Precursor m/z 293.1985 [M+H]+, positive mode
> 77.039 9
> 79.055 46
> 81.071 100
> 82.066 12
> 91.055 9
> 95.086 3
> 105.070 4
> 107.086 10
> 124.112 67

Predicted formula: C15H24N4O2. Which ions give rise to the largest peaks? 124.112 C8H14N+, 81.071 C6H9+, 79.055 C6H7+. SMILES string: CCc1noc(CN(C)C(=O)C2CC3CCCCC3N2)n1. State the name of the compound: N-[(3-ethyl-1,2,4-oxadiazol-5-yl)methyl]-N-methyl-octahydro-1H-indole-2-carboxamide. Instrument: Bruker timsTOF Pro 2. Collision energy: 60 eV.
